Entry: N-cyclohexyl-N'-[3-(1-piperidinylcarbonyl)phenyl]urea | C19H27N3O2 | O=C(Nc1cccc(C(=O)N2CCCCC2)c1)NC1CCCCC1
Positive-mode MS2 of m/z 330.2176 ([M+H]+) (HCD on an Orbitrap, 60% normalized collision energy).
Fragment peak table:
55.0541 11
69.0697 9
83.0853 8
112.0755 6
120.0442 20
146.0235 100
163.0502 9
231.1129 46
